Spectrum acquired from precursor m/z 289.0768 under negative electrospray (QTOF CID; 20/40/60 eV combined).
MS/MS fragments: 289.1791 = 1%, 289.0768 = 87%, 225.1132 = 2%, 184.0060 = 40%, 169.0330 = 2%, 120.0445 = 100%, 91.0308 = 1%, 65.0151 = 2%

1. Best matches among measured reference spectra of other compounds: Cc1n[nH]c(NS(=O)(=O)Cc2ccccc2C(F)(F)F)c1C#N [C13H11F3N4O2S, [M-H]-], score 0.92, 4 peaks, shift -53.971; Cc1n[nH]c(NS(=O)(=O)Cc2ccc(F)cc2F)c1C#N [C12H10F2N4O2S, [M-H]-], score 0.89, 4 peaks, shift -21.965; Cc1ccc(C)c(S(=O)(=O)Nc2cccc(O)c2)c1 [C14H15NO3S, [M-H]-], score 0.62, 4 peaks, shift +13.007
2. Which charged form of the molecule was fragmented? [M-H]-
3. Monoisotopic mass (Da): 290.0837
4. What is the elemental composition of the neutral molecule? C13H14N4O2S
5. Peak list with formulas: 184.0060 C5H4N4O2S-
6. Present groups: nitrile; sulfonamide; benzene ring; pyrazole
7. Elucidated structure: Cc1cccc(CS(=O)(=O)Nc2[nH]nc(C)c2C#N)c1
8. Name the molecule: N-(4-cyano-3-methyl-1H-pyrazol-5-yl)-1-(3-methylphenyl)methanesulfonamide
